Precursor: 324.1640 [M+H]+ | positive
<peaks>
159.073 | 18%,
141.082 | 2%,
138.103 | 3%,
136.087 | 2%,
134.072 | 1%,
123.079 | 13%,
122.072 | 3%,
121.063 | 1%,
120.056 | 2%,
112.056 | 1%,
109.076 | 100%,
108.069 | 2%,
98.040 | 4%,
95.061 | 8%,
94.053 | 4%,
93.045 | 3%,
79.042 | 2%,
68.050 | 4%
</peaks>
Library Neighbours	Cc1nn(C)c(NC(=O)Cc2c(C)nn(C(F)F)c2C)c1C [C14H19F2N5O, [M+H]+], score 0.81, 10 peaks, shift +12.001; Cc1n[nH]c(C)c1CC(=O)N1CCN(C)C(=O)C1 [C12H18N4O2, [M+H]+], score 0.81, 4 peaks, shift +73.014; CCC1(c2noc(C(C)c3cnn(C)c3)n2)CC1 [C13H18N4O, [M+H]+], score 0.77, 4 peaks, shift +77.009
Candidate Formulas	C14H24ClF2N3O (-2.7 ppm), C15H19F2N5O (+3.0 ppm), C9H21F4N5O3 (-4.1 ppm), C15H27F2NS2 (+4.4 ppm), C14H27ClFN3S (-9.6 ppm); 25 CHNOPSFCl formulas within 10 ppm
Formula	C15H19F2N5O
Fragments	159.073 C7H9F2N2+, 109.076 C6H9N2+, 95.061 C5H7N2+
Rdbe	8
Name	2-[1-(difluoromethyl)-3,5-dimethyl-1H-pyrazol-4-yl]-N-[2-(dimethylamino)pyridin-3-yl]acetamide
Smiles	Cc1nn(C(F)F)c(C)c1CC(=O)Nc1cccnc1N(C)C
Instrument	Bruker timsTOF Pro 2
Collision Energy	60 eV
